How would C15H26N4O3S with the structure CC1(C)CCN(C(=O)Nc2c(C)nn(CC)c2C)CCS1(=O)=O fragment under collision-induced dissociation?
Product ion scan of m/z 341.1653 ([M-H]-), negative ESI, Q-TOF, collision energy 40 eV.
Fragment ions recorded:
tall (>30%): [63.963 [O2S-]	90.986 [C2H3O2S-]	176.075 [C7H14NO2S-]]
medium (5-30%): [64.971 [HO2S-]]
